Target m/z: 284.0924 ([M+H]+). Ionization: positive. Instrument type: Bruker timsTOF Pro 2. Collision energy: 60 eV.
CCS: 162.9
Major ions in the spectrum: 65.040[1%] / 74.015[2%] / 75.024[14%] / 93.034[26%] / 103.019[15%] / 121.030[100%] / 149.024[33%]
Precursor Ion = C16H14NO4+
Formula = C16H13NO4
Rdbe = 11
Groups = carboxylic acid; amide; benzene ring
Smiles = O=C(O)c1cccc(C(=O)N2CCOc3ccccc32)c1
